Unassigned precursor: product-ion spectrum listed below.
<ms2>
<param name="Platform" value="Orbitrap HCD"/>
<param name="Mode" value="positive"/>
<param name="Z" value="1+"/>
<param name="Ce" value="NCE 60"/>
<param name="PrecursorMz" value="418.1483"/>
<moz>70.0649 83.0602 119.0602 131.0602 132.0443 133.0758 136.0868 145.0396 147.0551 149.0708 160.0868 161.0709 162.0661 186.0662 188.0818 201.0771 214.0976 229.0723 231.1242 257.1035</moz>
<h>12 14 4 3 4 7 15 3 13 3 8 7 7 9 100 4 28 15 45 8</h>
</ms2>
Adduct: [M+H]+
Formula: C20H18F3N5O2
Groups: aniline nitrogen; urea; benzene ring; piperazine; furan; trifluoromethyl
Smiles: O=C(Nc1ccc(C(F)(F)F)cc1)N1CCN(c2ccc(-c3ccco3)nn2)CC1
